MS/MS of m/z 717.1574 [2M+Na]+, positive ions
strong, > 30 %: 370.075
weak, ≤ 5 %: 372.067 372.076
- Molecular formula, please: C15H14FN5O2S
- Which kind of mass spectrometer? Bruker timsTOF Pro 2
- Collision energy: stepped 20/40/60 eV
- CCS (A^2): 263.3
